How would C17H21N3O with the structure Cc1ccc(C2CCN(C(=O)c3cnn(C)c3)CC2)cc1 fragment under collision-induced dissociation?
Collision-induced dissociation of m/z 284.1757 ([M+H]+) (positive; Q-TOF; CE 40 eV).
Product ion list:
m/z 105.070, intensità 78; m/z 109.040, intensità 1000; m/z 131.086, intensità 24.
